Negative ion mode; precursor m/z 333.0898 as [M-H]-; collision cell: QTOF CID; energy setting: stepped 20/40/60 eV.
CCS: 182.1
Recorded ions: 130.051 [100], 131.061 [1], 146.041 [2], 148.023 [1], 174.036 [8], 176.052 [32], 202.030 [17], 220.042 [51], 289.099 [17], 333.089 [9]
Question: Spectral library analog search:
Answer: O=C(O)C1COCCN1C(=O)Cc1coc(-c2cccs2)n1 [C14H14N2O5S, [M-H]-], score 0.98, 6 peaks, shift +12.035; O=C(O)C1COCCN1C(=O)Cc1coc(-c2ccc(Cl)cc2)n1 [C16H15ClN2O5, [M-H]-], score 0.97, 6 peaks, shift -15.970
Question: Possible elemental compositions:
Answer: C18H19ClO4 (-0.3 ppm), C16H15FN2O5 (+1.7 ppm), C14H20F2N2OS2 (-4.3 ppm), C11H21F2O7P (-6.6 ppm), C12H21ClF2O6 (-7.2 ppm); 92 CHNOPSFCl formulas within 10 ppm
Question: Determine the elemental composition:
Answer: C16H15FN2O5
Question: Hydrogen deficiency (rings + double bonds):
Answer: 10
Question: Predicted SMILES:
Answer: O=C(O)C1COCCN1C(=O)Cc1coc(-c2ccc(F)cc2)n1
